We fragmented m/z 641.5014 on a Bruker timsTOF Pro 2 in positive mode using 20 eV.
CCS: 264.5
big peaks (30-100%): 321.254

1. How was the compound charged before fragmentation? [2M+H]+
2. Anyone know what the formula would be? C19H32N2O2
3. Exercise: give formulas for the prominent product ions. 321.254 C19H33N2O2+
